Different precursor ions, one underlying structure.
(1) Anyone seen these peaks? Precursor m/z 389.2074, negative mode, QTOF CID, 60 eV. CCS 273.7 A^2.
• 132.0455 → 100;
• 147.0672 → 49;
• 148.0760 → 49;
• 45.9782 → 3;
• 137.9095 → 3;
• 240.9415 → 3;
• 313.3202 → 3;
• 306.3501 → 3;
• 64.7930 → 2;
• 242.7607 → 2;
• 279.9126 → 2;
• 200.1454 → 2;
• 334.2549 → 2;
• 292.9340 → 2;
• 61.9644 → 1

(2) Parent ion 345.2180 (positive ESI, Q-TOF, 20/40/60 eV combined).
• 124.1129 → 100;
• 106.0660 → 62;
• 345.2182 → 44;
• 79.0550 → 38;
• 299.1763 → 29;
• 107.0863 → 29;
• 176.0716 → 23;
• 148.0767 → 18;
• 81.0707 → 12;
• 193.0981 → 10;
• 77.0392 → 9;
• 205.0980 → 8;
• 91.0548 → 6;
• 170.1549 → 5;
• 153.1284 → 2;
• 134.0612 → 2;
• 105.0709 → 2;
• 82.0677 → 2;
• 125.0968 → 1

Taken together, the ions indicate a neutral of 344.2092 from 389.2074 as [M+HCOO]-; 344.2107 from 345.2180 as [M+H]+.
- Elemental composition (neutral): C20H28N2O3
- Determine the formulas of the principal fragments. from the [M+HCOO]- precursor, 148.0760 C9H10NO-; 132.0455 C8H6NO-
- Connectivity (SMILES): CCOC1CC(NC(=O)Cc2ccc(NC(C)=O)cc2)C12CCCC2
